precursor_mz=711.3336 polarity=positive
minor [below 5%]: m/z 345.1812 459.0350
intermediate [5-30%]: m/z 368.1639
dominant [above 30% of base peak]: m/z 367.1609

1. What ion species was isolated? [2M+Na]+
2. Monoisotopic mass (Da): 344.1712
3. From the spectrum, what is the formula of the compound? C17H23F3N2O2
4. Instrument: Bruker timsTOF Pro 2
5. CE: stepped 20/40/60 eV
6. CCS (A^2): 247.7
